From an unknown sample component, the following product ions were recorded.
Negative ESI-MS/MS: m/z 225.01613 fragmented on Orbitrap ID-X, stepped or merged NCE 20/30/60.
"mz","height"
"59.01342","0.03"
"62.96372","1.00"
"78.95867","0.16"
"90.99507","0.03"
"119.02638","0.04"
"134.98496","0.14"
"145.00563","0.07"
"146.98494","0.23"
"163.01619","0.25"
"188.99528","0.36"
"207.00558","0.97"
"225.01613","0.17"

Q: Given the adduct [M-H]-, what is the neutral mass? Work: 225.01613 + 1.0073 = 226.0234 Da.
Within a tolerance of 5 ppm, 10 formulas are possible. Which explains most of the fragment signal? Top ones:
C7H12FO3PS +2.3 ppm, 41%
C6H11O7P -3.7 ppm, 100%
C7H11ClO6 -4.5 ppm, 59%
Note: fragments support C6H11O7P best. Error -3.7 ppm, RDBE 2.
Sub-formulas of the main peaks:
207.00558 C6H8O6P-, loss of water (H2O)
188.99528 C6H6O5P-, loss of two waters (H4O2)
163.01619 C5H8O4P-, loss of CH2O3
146.98494 C4H4O4P-, loss of C2H6O3
145.00563 C5H6O3P-, loss of CH4O4
134.98496 C3H4O4P-, loss of C3H6O3
119.02638 C4H8O2P-, loss of C2H2O5
78.95867 O3P-, loss of C6H10O4; metaphosphate
62.96372 O2P-, loss of C6H10O5
Pretty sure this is O=C(O)CCC(CP(=O)(O)O)C(=O)O - formula checks out as C6H11O7P.
Compound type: Carboxylic acids and derivatives / Dicarboxylic acids and derivatives
